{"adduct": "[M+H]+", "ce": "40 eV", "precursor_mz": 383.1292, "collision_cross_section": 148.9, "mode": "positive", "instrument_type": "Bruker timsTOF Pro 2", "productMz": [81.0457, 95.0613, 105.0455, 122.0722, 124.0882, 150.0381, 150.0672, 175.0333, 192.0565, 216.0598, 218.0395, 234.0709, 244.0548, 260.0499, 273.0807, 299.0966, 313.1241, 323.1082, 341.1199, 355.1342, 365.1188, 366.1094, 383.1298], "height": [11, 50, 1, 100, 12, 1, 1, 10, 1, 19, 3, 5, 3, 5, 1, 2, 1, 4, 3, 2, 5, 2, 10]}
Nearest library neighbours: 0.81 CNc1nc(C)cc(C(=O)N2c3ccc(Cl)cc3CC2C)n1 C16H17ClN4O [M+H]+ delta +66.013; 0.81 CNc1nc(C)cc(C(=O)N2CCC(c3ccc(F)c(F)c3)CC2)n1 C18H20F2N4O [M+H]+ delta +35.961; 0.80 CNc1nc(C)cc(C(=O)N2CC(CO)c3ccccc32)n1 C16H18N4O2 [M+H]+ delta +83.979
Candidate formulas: C18H18N6O2S (+1.9 ppm), C15H22ClF3N4S (+3.5 ppm), C10H23ClN10S2 (-4.7 ppm), C9H21F3N6O5S (-7.1 ppm), C12H23N4O8P (-9.0 ppm); 148 CHNOPSFCl formulas within 10 ppm
Chemical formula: C18H18N6O2S
Structure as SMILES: CNc1nc(C)cc(C(=O)Nc2nc(-c3ccc(NC(C)=O)cc3)cs2)n1
